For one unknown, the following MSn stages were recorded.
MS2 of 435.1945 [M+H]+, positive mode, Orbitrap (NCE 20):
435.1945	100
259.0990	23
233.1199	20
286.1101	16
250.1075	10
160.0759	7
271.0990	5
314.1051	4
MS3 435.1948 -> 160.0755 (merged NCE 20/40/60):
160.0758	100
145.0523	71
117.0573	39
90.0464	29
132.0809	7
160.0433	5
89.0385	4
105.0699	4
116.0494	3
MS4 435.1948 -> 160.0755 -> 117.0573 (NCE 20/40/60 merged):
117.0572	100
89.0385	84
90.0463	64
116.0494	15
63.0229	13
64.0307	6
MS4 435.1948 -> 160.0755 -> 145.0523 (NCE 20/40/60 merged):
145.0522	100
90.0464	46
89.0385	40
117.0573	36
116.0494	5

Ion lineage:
C23H24FN6O2+ -(C13H14FN5O)-> C10H10NO+ -(C2H3O)-> C8H7N+
C23H24FN6O2+ -(C13H14FN5O)-> C10H10NO+ -(CH3)-> C9H7NO+
- Give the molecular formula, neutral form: C23H23FN6O2
- Class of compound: Azoles / Triazoles
- 2D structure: CCc1ccc(NC(=O)Cn2nc3cc(C)nc(Nc4ccc(F)c(C)c4)n3c2=O)cc1
